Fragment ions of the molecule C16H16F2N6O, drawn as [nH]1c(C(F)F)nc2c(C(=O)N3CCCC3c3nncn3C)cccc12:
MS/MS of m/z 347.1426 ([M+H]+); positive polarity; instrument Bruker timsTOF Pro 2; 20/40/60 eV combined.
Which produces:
MZ:
195.038; 347.145; 167.042; 264.095; 175.031; 278.086; 84.056; 117.045
rel. int.:
100; 31; 21; 13; 6; 6; 5; 5
ion:
C9H5F2N2O+; C16H17F2N6O+; C8H5F2N2+; C13H12F2N3O+; C9H4FN2O+; -; C3H6N3+; C7H5N2+
Ion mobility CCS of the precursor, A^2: 182.7
